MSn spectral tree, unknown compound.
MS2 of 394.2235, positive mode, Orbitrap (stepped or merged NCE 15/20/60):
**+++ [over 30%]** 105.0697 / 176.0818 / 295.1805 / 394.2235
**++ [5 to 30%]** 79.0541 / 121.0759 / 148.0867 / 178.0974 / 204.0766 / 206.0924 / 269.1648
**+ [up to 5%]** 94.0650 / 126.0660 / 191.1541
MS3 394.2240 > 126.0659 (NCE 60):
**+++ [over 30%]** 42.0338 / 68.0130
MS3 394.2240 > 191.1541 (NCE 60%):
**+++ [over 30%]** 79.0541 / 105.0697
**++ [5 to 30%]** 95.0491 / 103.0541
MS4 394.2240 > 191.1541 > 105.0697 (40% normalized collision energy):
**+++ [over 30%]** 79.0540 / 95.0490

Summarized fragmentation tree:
C22H28N5O2+ -(C10H9N3O2)-> C12H19N2+ -(C4H10N2)-> C8H9+
Q: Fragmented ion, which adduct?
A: [M+H]+
Q: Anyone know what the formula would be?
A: C22H27N5O2
Q: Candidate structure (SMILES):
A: Cc1nc2cc(=O)[nH]n2c(C)c1CC(=O)N1CCN(CCc2ccccc2)CC1
